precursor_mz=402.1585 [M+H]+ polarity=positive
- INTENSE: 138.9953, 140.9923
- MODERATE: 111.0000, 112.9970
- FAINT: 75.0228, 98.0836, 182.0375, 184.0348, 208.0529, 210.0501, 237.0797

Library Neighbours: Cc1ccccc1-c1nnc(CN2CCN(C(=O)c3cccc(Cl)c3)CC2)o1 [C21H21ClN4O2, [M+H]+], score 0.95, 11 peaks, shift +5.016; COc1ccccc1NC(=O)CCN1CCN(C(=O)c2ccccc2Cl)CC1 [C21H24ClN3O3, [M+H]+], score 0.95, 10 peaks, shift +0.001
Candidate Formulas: C14H23F4N5O2S (+0.9 ppm), C21H24ClN3O3 (+1.5 ppm), C19H20F5N3O (-3.6 ppm), C15H31NO7S2 (-7.4 ppm); 120 CHNOPSFCl formulas within 10 ppm
Formula: C21H24ClN3O3
Smiles: C(=O)(c1ccc(Cl)cc1)N1CCN(CCC(=O)Nc2ccccc2OC)CC1
Instrument: Bruker timsTOF Pro 2
Collision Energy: 60 eV
Ccs: 209.9
